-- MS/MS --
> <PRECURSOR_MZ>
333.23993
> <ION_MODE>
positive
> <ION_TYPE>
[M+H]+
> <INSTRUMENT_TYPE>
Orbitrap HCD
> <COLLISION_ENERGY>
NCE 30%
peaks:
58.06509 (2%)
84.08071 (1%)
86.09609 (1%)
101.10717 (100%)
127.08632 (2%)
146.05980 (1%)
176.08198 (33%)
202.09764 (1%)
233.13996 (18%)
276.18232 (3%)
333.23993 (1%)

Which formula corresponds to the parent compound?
C17H28N6O
Best-matching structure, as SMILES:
CN1CCN(C(=O)NCc2ccnc(N3CCN(C)CC3)c2)CC1
